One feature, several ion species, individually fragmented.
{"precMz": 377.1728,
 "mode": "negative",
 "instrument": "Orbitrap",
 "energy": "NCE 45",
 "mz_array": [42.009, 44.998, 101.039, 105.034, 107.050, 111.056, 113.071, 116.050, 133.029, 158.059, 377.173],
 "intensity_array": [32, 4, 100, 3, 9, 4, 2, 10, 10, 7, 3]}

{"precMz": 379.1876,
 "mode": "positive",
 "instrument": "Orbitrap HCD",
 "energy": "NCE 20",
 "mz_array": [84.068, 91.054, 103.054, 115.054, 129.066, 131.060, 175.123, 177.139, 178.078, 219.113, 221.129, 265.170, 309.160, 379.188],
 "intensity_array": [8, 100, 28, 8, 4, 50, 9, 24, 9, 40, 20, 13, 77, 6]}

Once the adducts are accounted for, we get 378.1801 from 377.1728 as [M-H]-, 378.1803 from 379.1876 as [M+H]+.
1. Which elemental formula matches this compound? C20H22N6O2
2. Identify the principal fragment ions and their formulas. from the [M-H]- precursor, 158.059 C8H6N4-; 133.029 C8H5O2-; 116.050 C8H6N-; 107.050 C7H7O-; 101.039 C8H5-
3. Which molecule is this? Benzyl 4-(phenyl(1H-tetrazol-5-yl)methyl)piperazine-1-carboxylate
4. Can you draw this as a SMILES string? O=C(OCc1ccccc1)N1CCN(C(c2ccccc2)c2nn[nH]n2)CC1
